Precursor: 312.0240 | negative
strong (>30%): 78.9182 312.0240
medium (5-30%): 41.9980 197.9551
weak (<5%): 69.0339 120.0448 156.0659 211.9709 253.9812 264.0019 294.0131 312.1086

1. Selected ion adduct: [M-H]-
2. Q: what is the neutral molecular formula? C13H16BrNO3
3. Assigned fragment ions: 197.9551 C7H5BrNO-, 78.9182 Br-, 41.9980 CNO-
4. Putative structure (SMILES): O=C(NCC1(O)CCOCC1)c1cccc(Br)c1
5. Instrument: Orbitrap ID-X
6. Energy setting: stepped or merged NCE 20/45/60
